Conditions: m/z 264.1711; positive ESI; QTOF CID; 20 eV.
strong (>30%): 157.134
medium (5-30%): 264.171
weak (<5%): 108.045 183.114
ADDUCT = [M+H]+
CANDIDATE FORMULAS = C14H21N3O2 (+1.7 ppm), C12H26NO3P (-4.6 ppm), C13H26ClNO2 (-5.3 ppm), C7H18FN9O (+7.6 ppm); 7 CHNOPSFCl formulas within 10 ppm
FORMULA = C14H21N3O2
PRECURSOR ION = C14H22N3O2+
RDBE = 6
SMILES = Cc1cc[nH]c1C(=O)N1CCOC2CCN(C)CC21
